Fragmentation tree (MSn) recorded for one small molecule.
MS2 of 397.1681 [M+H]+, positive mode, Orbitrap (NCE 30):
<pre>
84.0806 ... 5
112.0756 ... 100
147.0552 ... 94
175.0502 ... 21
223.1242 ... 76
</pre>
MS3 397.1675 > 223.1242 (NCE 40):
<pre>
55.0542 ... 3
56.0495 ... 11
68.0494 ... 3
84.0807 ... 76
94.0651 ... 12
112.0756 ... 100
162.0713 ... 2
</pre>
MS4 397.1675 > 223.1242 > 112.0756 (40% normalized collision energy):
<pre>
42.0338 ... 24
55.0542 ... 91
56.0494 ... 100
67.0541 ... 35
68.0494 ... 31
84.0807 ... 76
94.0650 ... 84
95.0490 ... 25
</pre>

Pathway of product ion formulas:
C21H22FN4O3+ -(C9H6N2O2)-> C12H16FN2O+ -(C6H6FN)-> C6H10NO+
{"formula": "C21H21FN4O3", "smiles": "O=C(Nc1cccc(F)c1)C1CCN(C(=O)Cn2c(=O)[nH]c3ccccc32)CC1"}
